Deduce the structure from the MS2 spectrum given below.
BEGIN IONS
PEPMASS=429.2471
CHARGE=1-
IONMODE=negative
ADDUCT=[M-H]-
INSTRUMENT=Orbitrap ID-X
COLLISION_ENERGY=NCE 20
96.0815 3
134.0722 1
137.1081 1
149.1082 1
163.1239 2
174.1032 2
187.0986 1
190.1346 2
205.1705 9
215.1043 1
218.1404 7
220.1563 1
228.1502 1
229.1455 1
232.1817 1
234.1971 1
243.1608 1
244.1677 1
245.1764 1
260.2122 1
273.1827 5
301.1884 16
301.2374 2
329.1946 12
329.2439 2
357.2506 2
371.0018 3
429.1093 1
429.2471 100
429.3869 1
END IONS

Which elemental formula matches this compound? C19H30N10O2
Compound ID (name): BTTAA
Structure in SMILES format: CC(C)(C)n1cc(CN(Cc2cn(CC(=O)O)nn2)Cc2cn(C(C)(C)C)nn2)nn1
